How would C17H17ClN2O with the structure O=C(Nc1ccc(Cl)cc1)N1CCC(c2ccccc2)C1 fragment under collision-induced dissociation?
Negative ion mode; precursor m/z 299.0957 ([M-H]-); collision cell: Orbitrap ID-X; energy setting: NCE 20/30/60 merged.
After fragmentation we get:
126.0114 = 1.000 C6H5ClN-
299.0958 = 0.821 C17H16ClN2O-
151.9906 = 0.145 C7H3ClNO-
41.9980 = 0.079 CNO-
116.0133 = 0.042
